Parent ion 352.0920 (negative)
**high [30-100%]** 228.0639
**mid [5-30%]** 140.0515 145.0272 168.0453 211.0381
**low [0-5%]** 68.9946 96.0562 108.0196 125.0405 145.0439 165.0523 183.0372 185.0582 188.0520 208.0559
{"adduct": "[M-H]-", "formula": "C16H14F3N3O3", "fragments": "228.0639 C11H9F3NO-; 211.0381 C11H6F3O-; 145.0272 C7H4F3-", "rdbe": "10", "groups": "carboxylic acid; amide; benzene ring; pyrazole; trifluoromethyl", "smiles": "O=C(O)Cn1ccc(NC(=O)C2CC2c2ccccc2C(F)(F)F)n1", "name": "2-(3-{2-[2-(trifluoromethyl)phenyl]cyclopropaneamido}-1H-pyrazol-1-yl)acetic acid", "instrument": "Bruker timsTOF Pro 2", "collision_energy": "40 eV", "ccs": "175.4"}
